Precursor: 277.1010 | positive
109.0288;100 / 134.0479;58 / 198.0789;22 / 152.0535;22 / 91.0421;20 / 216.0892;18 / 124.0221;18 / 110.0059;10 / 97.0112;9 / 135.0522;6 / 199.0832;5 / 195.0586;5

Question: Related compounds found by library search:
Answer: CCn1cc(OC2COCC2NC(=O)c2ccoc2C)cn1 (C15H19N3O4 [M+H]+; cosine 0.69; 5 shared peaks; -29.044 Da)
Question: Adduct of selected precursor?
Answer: [M+H]+
Question: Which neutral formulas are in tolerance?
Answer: C6H18ClFN6OS (+0.7 ppm), C14H16N2O2S (+1.7 ppm), C11H17FN2O3S (-2.4 ppm); 36 CHNOPSFCl formulas within 10 ppm
Question: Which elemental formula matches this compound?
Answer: C14H16N2O2S
Question: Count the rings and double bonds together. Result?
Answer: 8
Question: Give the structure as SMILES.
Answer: CCSCc1ccnc(NC(=O)c2occc2C)c1
Question: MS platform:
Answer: Bruker timsTOF Pro 2
Question: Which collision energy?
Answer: 40 eV
Question: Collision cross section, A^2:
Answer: 165.9
